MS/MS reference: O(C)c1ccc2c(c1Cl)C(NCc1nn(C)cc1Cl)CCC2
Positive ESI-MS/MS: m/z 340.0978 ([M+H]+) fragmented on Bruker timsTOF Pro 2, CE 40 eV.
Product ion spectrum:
129.0220 46 C5H6ClN2+
144.0581 4
145.0653 12 C10H9O+
159.0818 11 C11H11O+
160.0889 100
195.0579 57 C11H12ClO+
CCS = 176.3
